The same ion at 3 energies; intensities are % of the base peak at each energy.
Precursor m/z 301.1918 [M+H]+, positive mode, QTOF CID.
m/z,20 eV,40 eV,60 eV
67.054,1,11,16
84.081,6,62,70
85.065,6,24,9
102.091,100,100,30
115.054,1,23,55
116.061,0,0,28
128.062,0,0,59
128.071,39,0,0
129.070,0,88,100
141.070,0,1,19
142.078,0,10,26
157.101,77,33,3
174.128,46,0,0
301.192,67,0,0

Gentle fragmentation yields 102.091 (C5H12NO+) as the main ion, while stronger fragmentation makes 129.070 (C10H9+) the main ion.
Fragments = 174.128 C12H16N+, 157.101 C12H13+, 142.078 C11H10+, 141.070 C11H9+, 129.070 C10H9+, 128.071 C6H10NO2+, 128.062 C10H8+, 116.061 C9H8+
Formula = C18H24N2O2
Smiles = c1ccc2c(c1)C1(CC2)CC1CNC(=O)N1CCCC1CO
